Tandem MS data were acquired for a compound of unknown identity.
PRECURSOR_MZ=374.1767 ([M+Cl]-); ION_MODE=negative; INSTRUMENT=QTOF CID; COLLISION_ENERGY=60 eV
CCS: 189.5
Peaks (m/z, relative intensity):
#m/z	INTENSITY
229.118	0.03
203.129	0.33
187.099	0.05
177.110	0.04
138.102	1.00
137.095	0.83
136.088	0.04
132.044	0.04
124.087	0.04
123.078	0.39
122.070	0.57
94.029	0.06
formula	C16H26FN5O2
smiles	CC(C)(C)c1nc(CN2CC(F)CC2C(=O)N2CCOCC2)n[nH]1
